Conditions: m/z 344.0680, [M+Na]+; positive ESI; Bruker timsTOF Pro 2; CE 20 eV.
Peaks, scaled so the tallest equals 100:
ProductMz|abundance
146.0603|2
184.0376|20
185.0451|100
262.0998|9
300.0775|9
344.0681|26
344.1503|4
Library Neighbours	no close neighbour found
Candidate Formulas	C12H9F2N7O2 (+0.6 ppm), C10H18ClF2NO6 (-0.9 ppm), C14H15N3O4S (+1.4 ppm), C14H13ClFN5O (-1.5 ppm), C9H13F2N7O2S (-9.9 ppm); 71 CHNOPSFCl formulas within 10 ppm
Formula	C14H15N3O4S
Smiles	Cc1c(S(=O)(=O)N2CCc3cccc(C(=O)O)c32)cnn1C
